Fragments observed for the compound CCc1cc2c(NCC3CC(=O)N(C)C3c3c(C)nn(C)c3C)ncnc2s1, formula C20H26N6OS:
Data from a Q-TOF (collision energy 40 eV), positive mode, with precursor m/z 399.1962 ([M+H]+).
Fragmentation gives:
m/z | int % | label
---: | ---: | ---:
110.0605 | 64 | C6H8NO+
149.1080 | 12 | C9H13N2+
161.1078 | 5 | C10H13N2+
180.0596 | 6 | C8H10N3S+
189.1029 | 9 | C11H13N2O+
192.0600 | 100 | C9H10N3S+
208.1455 | 45 | C11H18N3O+
220.1455 | 7 | C12H18N3O+
CCS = 195.1
